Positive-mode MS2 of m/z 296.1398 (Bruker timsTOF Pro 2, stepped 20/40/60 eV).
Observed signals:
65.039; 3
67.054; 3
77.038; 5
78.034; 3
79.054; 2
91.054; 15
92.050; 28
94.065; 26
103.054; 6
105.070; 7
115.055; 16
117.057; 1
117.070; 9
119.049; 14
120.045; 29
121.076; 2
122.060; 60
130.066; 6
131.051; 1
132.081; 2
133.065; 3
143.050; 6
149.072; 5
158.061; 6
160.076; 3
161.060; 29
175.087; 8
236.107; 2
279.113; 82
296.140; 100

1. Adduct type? [M+H]+
2. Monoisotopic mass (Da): 295.1321
3. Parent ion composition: C17H18N3O2+
4. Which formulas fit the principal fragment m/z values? 279.113 C17H15N2O2+; 122.060 C7H8NO+; 120.045 C7H6NO+; 94.065 C6H8N+; 92.050 C6H6N+
5. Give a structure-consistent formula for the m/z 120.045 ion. C7H6NO+
6. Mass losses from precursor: H3N (ammonia) to 279.113
7. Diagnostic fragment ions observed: 91.054 = benzyl/tropylium
8. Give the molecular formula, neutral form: C17H17N3O2
9. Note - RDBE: 11
10. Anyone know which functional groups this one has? amide, benzene ring, pyridine
11. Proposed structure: c1(C(=O)N2CCc3c(cccc3C(N)=O)C2)ccc(C)nc1
